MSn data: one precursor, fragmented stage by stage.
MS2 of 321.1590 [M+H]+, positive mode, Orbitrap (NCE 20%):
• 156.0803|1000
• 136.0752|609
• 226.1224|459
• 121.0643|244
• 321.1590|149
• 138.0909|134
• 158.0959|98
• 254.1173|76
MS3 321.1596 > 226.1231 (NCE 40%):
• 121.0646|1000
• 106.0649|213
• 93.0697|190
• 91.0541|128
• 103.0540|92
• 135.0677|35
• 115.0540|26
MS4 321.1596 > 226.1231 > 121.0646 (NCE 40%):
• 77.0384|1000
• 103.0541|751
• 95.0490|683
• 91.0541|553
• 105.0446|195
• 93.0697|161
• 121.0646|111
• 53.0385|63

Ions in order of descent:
C20H21N2O2+ -(C5H5NO)-> C15H16NO+ -(C7H7N)-> C8H9O+
{"formula": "C20H20N2O2", "smiles": "O=C(NCCc1ccc(O)cc1)C(c1ccccc1)n1cccc1"}
